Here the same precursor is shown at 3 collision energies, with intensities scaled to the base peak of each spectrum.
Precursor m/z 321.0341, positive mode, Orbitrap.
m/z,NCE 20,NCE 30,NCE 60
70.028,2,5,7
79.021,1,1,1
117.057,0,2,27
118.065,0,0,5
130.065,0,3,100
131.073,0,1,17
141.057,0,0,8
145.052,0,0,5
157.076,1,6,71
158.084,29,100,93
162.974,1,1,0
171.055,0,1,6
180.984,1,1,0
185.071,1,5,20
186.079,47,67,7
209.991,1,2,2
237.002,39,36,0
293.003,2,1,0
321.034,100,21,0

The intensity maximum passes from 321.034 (C13H14BrN4O+) at low energy to 130.065 (C9H8N+) at high energy.
adduct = [M+H]+
formula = C13H13BrN4O
smiles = C1CN(C(=O)c2cnnn2CC)c2ccc(Br)cc21
